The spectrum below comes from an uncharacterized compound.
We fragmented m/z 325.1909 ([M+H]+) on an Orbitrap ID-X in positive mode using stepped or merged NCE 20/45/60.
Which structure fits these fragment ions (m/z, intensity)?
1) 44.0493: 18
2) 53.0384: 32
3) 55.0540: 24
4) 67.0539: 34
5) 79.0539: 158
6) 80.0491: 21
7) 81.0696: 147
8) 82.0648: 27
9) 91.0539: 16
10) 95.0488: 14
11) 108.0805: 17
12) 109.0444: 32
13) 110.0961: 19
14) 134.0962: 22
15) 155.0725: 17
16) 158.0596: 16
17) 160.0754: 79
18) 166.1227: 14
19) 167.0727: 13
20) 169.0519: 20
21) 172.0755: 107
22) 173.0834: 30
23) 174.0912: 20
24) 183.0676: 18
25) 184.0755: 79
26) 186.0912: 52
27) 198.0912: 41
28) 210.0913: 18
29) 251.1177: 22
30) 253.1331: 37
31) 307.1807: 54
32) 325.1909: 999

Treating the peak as [M+H]+ leaves a neutral of 325.1909 - 1.0073 = 324.1836 Da.
Considering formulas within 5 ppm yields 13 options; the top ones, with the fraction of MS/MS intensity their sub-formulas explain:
C20H24N2O2 -0.5 ppm, 97%
C10H22F2N8O2 +0.8 ppm, 76%
C11H26FN6O2P -0.8 ppm, 70%
C17H25FN2O3 -4.0 ppm, 64%
C13H21FN8O +4.3 ppm, 86%
Fragments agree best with C20H24N2O2, which has 10 rings plus double bonds and a -0.5 ppm error.
Interpreting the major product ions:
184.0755 C12H10NO+, loss of C8H15NO
172.0755 C11H10NO+, loss of C9H15NO
160.0754 C10H10NO+, loss of C10H15NO
81.0696 C6H9+, loss of C14H16N2O2
79.0539 C6H7+, loss of C14H18N2O2
Natural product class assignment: Alkaloids > Tryptophan alkaloids
It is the C20H24N2O2 compound drawn as C=CC1CN2CCC1CC2C(O)c1ccnc2ccc(OC)cc12.
